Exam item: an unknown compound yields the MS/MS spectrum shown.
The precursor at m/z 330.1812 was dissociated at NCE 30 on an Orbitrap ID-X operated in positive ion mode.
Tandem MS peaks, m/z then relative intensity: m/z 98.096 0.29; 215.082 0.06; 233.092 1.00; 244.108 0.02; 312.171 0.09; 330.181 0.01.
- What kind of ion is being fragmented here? [M+H]+
- State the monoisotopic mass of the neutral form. 329.1739
- Annotated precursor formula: C18H24N3O3+
- Peak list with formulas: 312.171 C18H22N3O2+, 215.082 C12H11N2O2+, 98.096 C6H12N+
- MolecularFormula: C18H23N3O3
- Which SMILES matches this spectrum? COc1ccc(C)cc1-n1cnc(C(=O)N2CCCC2(C)CO)c1
